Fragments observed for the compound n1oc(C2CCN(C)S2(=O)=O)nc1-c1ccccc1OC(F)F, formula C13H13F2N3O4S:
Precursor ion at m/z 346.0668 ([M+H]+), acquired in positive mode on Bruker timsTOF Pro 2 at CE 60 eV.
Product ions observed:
strong (>30%): 90.034 120.044
medium (5-30%): 70.065 [C4H8N+] 93.034 [C6H5O+] 98.061 102.034 116.050 117.045 [C7H5N2+] 118.029 129.045 130.040 145.040 [C8H5N2O+] 219.056 [C11H8FN2O2+]
weak (<5%): 63.023 [C5H3+] 95.030 137.050 142.053 143.059 [C9H7N2+] 165.048 191.059
Ion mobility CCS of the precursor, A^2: 167.1
